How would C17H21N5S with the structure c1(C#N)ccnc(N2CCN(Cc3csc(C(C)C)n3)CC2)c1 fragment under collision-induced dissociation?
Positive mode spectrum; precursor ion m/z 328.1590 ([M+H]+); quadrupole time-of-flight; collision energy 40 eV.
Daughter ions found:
Major: 140.0535 [C7H10NS+] | Moderate: 70.9954 146.0717 [C8H8N3+] | Minor: 70.0656 [C4H8N+] 172.0870 [C10H10N3+]
